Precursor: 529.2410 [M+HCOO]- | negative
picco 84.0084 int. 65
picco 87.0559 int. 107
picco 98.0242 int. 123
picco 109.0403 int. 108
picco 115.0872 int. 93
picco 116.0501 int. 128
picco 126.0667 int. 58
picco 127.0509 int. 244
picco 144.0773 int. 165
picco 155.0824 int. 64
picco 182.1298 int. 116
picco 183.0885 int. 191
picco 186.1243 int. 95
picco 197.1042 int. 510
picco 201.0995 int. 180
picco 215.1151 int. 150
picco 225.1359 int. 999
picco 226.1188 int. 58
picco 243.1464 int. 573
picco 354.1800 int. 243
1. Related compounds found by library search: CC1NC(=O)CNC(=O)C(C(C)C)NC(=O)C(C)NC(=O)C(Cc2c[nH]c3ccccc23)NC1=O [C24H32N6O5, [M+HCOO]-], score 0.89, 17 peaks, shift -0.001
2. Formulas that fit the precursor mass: C16H36N8O7S (+0.1 ppm), C24H32N6O5 (-1.3 ppm), C23H36N2O9 (+1.5 ppm); 95 CHNOPSFCl formulas within 5 ppm
3. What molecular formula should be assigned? C24H32N6O5
4. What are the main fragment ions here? 354.1800 C15H24N5O5-, 116.0501 C8H6N-
5. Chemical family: Organic acids and derivatives / Carboxylic acids and derivatives
6. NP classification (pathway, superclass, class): Amino acids and Peptides; Oligopeptides; Cyclic peptides
7. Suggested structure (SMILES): CC1NC(=O)C(Cc2c[nH]c3ccccc23)NC(=O)C(C)NC(=O)C(C(C)C)NC(=O)CNC1=O
8. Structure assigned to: Segetalin b
9. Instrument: Orbitrap ID-X
10. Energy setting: NCE 60
